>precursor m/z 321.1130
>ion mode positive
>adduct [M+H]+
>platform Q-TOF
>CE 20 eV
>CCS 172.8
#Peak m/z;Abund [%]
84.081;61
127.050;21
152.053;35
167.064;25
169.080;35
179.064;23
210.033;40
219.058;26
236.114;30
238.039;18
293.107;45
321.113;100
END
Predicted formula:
C13H16N6O2S
Which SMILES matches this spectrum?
NC(=O)Cn1cc(C(=O)N2CCCCC2c2nccs2)nn1
